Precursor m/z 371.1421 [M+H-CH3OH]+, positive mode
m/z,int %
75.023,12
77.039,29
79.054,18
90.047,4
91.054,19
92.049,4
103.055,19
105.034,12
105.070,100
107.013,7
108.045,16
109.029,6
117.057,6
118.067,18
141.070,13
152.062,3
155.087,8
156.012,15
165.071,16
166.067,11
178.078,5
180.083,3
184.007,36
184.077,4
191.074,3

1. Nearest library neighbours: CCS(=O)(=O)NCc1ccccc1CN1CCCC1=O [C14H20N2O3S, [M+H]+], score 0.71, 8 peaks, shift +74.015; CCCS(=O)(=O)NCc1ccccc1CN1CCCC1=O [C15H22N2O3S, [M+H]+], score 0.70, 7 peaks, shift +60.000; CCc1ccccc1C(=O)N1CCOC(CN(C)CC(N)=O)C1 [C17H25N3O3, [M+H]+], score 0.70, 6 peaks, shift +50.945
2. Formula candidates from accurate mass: C21H26N2O4S (-0.7 ppm), C18H24F2N2O6 (+2.0 ppm), C11H28Cl2N10S (+3.5 ppm), C20H29Cl2FN2O (-7.6 ppm); 131 CHNOPSFCl formulas within 10 ppm
3. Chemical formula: C21H26N2O4S
4. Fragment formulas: 184.007 C7H6NO3S+, 105.070 C8H9+, 103.055 C8H7+, 91.054 C7H7+, 77.039 C6H5+
5. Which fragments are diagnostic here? 105.034 = benzoyl; 91.054 = benzyl/tropylium; 77.039 = phenyl
6. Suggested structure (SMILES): O(C)Cc1cccc(CNC(=O)c2cccc(S(=O)(=O)NC3CCCC3)c2)c1
7. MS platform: Bruker timsTOF Pro 2
8. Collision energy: 60 eV
9. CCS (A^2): 200.7
